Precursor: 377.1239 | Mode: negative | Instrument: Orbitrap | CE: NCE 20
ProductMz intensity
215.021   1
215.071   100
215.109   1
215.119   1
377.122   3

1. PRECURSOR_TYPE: [M-H]-
2. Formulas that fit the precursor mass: C19H22O8 (-0.8 ppm), C13H23FN6O2S2 (+1.0 ppm), C18H20F2N4OS (-3.7 ppm); 63 CHNOPSFCl formulas within 5 ppm
3. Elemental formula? C19H22O8
4. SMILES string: O=C(C)c1c(C)cc2cccc(O)c2c1OC1OC(CO)C(O)C(O)C1O
